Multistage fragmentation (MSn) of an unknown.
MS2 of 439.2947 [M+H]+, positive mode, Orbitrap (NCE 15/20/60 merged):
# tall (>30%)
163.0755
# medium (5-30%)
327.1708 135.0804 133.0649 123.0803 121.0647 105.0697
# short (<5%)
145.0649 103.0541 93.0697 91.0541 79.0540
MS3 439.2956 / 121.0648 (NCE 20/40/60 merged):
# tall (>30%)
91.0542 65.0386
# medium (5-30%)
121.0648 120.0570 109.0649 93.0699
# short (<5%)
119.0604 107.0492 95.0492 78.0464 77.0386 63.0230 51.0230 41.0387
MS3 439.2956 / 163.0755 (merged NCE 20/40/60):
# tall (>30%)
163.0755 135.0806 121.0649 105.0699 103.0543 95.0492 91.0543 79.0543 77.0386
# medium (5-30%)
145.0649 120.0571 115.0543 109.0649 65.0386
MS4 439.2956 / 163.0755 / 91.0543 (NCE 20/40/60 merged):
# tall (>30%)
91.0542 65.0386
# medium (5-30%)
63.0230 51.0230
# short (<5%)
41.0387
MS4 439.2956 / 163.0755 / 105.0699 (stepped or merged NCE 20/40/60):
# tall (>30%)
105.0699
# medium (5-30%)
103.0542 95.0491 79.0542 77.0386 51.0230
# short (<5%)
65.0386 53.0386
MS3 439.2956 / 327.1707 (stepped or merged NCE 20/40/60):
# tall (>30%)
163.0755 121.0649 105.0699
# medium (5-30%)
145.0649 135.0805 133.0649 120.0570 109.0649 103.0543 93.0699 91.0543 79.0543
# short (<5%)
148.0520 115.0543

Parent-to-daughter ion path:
C27H39N2O3+, minus C19H30N2O2 gives C8H9O+
C27H39N2O3+, minus C17H28N2O gives C10H11O2+, minus C3H4O2 gives C7H7+
C27H39N2O3+, minus C17H28N2O gives C10H11O2+, minus C2H2O2 gives C8H9+
C27H39N2O3+, minus C8H16 gives C19H23N2O3+
What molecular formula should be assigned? C27H38N2O3. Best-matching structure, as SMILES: CCCC(N(NC(=O)c1cccc(OC)c1CC)C(=O)c1cc(C)cc(C)c1)C(C)(C)C. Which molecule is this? Veledimex.
